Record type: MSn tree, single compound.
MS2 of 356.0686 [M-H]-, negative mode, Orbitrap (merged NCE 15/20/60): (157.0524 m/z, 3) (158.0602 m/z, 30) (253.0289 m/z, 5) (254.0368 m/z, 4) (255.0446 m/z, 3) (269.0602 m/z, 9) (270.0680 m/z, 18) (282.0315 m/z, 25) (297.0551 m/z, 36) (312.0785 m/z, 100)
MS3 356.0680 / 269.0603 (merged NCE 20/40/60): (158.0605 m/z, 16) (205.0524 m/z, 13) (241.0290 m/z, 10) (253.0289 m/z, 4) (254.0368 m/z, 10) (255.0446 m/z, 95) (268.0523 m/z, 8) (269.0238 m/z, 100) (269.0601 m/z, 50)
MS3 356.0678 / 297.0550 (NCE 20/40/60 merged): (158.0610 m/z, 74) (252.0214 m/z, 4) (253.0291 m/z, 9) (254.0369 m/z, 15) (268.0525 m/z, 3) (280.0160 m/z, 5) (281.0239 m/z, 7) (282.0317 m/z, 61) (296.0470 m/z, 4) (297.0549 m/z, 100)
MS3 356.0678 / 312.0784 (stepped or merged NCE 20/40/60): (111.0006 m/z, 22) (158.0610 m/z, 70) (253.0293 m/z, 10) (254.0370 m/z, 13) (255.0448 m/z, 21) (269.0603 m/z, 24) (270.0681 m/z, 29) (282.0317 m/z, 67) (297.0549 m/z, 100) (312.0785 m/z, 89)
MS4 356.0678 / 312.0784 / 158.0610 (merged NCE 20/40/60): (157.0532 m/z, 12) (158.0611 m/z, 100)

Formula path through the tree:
C19H15ClNO4-, minus C2H3O2 gives C17H12ClNO2-
C19H15ClNO4-, minus CO2 gives C18H15ClNO2-, minus C8H7ClO gives C10H8NO-
{"formula": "C19H16ClNO4", "class": "Organoheterocyclic compounds > Indoles and derivatives > Benzoylindoles", "np_class": "Alkaloids; Tryptophan alkaloids; Carboline alkaloids", "smiles": "COc1ccc2c(c1)c(CC(=O)O)c(C)n2C(=O)c1ccc(Cl)cc1", "name": "indomethacin", "reported_from": "Penicillium purpurogenum, Penicillium chrysogenum"}
